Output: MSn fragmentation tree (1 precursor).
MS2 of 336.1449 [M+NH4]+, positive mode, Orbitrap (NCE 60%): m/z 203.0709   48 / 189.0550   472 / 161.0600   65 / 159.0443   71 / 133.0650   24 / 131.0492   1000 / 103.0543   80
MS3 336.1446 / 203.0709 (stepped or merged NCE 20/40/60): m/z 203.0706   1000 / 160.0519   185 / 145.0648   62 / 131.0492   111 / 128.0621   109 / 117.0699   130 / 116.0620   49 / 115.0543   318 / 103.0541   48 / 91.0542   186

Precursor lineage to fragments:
C17H22NO6+, minus C5H11NO3 gives C12H11O3+
Question: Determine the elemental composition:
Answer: C17H18O6
Question: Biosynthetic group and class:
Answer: Shikimates and Phenylpropanoids > Coumarins
Question: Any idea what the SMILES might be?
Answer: COc1ccc2ccc(=O)oc2c1C(OC(C)=O)C(=O)C(C)C
Question: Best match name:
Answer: Hainanmurpanin
Question: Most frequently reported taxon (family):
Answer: Rutaceae
